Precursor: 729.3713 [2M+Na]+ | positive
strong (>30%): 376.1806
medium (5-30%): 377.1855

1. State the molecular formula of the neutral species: C21H24FN3O
2. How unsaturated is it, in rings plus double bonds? 11
3. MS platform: Bruker timsTOF Pro 2
4. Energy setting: stepped 20/40/60 eV
5. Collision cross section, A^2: 270.2
